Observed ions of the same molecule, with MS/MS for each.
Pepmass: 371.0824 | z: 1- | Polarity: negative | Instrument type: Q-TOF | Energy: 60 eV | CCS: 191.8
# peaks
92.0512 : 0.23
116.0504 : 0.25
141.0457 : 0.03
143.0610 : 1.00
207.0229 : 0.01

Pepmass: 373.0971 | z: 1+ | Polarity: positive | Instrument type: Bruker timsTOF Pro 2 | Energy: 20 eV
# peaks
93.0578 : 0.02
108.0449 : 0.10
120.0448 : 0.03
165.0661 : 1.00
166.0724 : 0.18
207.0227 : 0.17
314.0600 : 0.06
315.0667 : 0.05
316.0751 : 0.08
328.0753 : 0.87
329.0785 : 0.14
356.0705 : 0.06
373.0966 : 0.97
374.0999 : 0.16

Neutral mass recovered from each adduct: 372.0897 from 371.0824 as [M-H]-; 372.0898 from 373.0971 as [M+H]+.
Formula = C17H16N4O4S
Fragments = from the [M-H]- precursor, 92.0512 C6H6N-
Smiles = NC(=O)COc1ccc(NS(=O)(=O)c2cnn(-c3ccccc3)c2)cc1
